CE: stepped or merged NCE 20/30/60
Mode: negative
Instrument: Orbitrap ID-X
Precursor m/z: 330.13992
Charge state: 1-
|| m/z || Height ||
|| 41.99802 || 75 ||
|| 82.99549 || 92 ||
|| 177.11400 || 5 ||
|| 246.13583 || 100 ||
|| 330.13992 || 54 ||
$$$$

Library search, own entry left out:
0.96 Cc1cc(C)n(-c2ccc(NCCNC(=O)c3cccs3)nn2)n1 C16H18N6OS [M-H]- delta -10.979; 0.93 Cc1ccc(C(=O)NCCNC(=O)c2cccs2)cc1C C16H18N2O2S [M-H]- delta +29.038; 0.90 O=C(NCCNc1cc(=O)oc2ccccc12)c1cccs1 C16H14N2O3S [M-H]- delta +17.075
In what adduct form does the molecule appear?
[M-H]-
Formula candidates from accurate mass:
C12H24ClF2N3O3 (-0.7 ppm), C10H20F3N5O4 (+1.4 ppm), C16H21N5OS (+1.6 ppm), C14H28Cl2FNO2 (-2.8 ppm), C21H18FN3 (-3.9 ppm); 20 CHNOPSFCl formulas within 5 ppm
Proposed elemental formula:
C16H21N5OS
Which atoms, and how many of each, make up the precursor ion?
C16H20N5OS-
Motif-indicating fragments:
41.99802 = cyanate
Putative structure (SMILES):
Cc1nc(NCCNC(=O)c2cccs2)cc(N2CCCC2)n1
